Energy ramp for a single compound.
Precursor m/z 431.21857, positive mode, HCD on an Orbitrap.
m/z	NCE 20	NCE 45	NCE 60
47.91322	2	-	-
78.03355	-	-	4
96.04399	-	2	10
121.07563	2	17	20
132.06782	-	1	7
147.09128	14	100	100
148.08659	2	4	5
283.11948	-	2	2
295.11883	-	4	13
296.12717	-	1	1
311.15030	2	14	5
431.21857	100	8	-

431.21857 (C24H27N6O2+) is most intense at low collision energy but is overtaken by 147.09128 (C9H11N2+) at high collision energy.
Adduct: [M+H]+
Formula: C24H26N6O2
Smiles: COc1ccc(-c2cc3nc(C)cc(N4CCN(c5ccccn5)CC4)n3n2)cc1OC
